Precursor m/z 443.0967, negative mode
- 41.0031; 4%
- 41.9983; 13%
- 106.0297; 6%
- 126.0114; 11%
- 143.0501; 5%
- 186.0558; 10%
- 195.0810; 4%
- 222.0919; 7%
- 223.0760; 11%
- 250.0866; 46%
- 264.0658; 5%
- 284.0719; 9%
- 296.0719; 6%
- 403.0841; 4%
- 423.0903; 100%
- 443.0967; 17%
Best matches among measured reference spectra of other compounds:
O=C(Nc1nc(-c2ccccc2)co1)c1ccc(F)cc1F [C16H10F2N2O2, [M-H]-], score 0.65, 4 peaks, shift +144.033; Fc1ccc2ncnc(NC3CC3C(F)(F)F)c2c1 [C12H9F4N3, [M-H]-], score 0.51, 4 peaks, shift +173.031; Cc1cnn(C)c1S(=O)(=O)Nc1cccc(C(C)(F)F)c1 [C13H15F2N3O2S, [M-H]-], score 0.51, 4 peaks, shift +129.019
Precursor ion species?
[M-H]-
Candidate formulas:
C11H21F4N4O8P (+1.5 ppm), C14H21FN2O13 (+2.7 ppm), C18H24F4O4S2 (-2.8 ppm), C23H19ClF2N2O3 (-2.8 ppm); 172 CHNOPSFCl formulas within 5 ppm
Molecular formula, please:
C23H19ClF2N2O3
Annotate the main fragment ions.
423.0903 C23H17ClFN2O3-; 250.0866 C16H12NO2-; 41.9983 CNO-
Name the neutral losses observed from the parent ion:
FH (hydrogen fluoride) to 423.0903
Diagnostic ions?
41.9983 = cyanate
Proposed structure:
O=C(Nc1ccc(Cl)cc1)C1CN(C(=O)c2cccc(-c3ccco3)c2)CC(F)(F)C1
Which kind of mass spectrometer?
Orbitrap ID-X, MSn scans merged into one pseudo-MS2
Collision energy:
stepped or merged NCE 20/30/40/60
